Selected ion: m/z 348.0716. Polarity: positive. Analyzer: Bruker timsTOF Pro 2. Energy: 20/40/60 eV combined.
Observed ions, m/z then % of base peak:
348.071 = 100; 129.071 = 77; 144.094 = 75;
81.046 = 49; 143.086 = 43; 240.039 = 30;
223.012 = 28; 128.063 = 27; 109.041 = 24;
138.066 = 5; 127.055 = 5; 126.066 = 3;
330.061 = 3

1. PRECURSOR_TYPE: [M+H]+
2. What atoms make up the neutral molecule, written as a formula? C16H18BrN3O
3. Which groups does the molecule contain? amide; benzene ring; pyrrolidine; pyrazole; aryl bromide
4. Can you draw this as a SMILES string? Brc1ccc(C2CCCN2C(=O)Cc2ccn[nH]2)cc1C
